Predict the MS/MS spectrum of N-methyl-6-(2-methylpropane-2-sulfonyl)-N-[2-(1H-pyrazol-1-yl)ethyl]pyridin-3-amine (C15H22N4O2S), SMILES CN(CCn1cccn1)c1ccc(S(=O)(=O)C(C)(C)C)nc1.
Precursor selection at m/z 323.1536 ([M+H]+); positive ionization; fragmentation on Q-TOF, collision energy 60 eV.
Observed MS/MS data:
92.0497 ... 19;
93.0577 ... 25;
94.0653 ... 41;
105.0448 ... 21;
106.0657 ... 16;
108.0448 ... 26;
118.0528 ... 19;
119.0608 ... 76;
120.0685 ... 100;
133.0762 ... 46;
140.0168 ... 75;
168.0356 ... 33
CCS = 172.7
